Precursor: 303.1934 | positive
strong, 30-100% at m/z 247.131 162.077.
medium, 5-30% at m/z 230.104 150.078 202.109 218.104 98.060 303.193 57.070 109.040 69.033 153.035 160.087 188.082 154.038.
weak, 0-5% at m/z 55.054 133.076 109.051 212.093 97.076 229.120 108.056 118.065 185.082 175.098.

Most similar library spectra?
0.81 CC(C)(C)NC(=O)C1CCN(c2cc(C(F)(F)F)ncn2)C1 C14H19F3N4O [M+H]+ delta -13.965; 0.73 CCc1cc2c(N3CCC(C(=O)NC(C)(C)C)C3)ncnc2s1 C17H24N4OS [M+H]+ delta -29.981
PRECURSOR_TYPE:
[M+H]+
MolecularFormula:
C15H22N6O
Key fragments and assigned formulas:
247.131 C11H15N6O+; 230.104 C11H12N5O+; 218.104 C10H12N5O+; 202.109 C10H12N5+; 162.077 C7H8N5+; 150.078 C6H8N5+; 98.060 C5H8NO+; 57.070 C4H9+
What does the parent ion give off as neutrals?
C4H8 (butene) to 247.131
Structure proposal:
Cc1cc(N2CCC(C(=O)NC(C)(C)C)C2)n2ncnc2n1
Which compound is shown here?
N-tert-butyl-1-{5-methyl-[1,2,4]triazolo[1,5-a]pyrimidin-7-yl}pyrrolidine-3-carboxamide
Instrument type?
Orbitrap ID-X
Collision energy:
NCE 60%
